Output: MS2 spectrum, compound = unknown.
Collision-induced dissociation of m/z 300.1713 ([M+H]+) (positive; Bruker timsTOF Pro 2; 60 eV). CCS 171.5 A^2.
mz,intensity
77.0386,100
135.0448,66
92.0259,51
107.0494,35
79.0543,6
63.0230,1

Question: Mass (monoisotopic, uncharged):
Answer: 299.1634
Question: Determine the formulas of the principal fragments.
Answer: 135.0448 C8H7O2+; 107.0494 C7H7O+; 79.0543 C6H7+; 77.0386 C6H5+
Question: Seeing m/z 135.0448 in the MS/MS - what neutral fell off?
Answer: C9H15N3
Question: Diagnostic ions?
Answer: 135.0448 = methylenedioxybenzyl or methoxybenzoyl, 77.0386 = phenyl
Question: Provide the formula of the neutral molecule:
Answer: C17H21N3O2
Question: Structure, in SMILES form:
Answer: C1C(c2cc(C)[nH]n2)CCCN1C(=O)c1ccc(OC)cc1
Question: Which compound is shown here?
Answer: 1-(4-methoxybenzoyl)-3-(5-methyl-1H-pyrazol-3-yl)piperidine
